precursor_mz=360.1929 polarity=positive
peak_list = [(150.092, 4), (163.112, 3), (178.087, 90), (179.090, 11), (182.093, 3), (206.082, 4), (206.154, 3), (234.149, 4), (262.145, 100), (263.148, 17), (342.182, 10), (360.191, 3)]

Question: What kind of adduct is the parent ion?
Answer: [M+H]+
Question: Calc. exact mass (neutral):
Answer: 359.1845
Question: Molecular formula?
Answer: C19H25N3O4
Question: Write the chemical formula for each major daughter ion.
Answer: 342.182 C19H24N3O3+; 262.145 C15H20NO3+; 178.087 C10H12NO2+
Question: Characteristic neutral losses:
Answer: H2O (water) to 342.182
Question: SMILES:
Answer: Cc1cc(NC(=O)CN(C)C(=O)COc2ccc(C(C)(C)C)cc2)no1
Question: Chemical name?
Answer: 2-(4-tert-butylphenoxy)-N-methyl-N-{[(5-methyl-1,2-oxazol-3-yl)carbamoyl]methyl}acetamide
Question: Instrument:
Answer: Bruker timsTOF Pro 2
Question: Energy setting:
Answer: 20 eV
Question: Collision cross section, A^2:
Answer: 185.2
